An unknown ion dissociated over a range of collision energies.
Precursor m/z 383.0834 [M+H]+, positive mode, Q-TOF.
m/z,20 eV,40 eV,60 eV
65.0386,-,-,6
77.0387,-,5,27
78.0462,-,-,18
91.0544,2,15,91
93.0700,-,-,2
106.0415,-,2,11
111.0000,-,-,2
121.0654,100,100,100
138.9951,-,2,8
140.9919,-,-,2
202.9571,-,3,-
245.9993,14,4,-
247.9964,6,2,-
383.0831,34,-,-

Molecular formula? C17H19ClN2O4S. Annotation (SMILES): COc1cccc(CNC(=O)c2cc(S(=O)(=O)N(C)C)ccc2Cl)c1.
